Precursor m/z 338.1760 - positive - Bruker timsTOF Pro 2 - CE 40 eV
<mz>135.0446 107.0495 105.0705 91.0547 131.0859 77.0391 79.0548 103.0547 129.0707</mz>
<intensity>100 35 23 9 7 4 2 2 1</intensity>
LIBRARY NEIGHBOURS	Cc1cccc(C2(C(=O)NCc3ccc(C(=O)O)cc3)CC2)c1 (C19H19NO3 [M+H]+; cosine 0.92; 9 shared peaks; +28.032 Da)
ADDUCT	[M+H]+
NEUTRAL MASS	337.1678
FORMULA	C21H23NO3
NAME	4-{[N-methyl-2-(3-phenylcyclobutyl)acetamido]methyl}benzoic acid
SMILES	CN(Cc1ccc(C(=O)O)cc1)C(=O)CC1CC(c2ccccc2)C1
